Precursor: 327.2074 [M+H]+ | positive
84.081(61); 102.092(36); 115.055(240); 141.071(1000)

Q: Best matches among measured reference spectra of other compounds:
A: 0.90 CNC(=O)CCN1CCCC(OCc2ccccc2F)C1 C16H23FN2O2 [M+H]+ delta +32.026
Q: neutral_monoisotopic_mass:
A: 326.1994
Q: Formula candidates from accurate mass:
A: C20H26N2O2 (+2.1 ppm), C19H31ClO2 (-3.5 ppm), C13H31FN4S2 (+8.3 ppm); 27 CHNOPSFCl formulas within 10 ppm
Q: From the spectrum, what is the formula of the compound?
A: C20H26N2O2
Q: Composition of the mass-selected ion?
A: C20H27N2O2+
Q: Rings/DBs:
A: 9
Q: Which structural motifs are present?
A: amide; alcohol; tertiary amine; benzene ring; piperazine
Q: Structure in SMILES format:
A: c1ccc2cccc(CC(=O)N3CCN(CC(C)O)C(C)C3)c2c1
Q: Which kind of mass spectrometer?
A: Bruker timsTOF Pro 2
Q: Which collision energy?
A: 60 eV
Q: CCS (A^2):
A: 175.2
